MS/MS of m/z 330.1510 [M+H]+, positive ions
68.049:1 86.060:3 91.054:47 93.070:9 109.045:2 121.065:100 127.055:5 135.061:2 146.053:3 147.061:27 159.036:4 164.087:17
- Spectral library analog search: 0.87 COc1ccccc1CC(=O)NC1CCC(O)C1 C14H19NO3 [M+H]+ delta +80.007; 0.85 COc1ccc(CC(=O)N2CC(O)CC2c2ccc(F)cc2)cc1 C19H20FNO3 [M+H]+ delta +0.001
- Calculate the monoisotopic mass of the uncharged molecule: 329.1427
- Which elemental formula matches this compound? C19H20FNO3
- Fragment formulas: 147.061 C10H8F+, 121.065 C8H9O+, 91.054 C7H7+
- Give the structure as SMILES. C1(O)CC(c2ccc(F)cc2)N(C(=O)Cc2ccccc2OC)C1
- Which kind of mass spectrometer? Bruker timsTOF Pro 2
- Energy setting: 40 eV
- CCS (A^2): 173.9
